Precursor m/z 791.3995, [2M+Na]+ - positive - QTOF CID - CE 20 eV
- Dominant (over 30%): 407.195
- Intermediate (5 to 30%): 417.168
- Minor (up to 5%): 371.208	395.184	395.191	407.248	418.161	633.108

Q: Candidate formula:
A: C22H28N2O4
Q: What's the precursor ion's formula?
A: C44H56N4NaO8+
Q: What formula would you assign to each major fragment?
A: 407.195 C22H28N2NaO4+
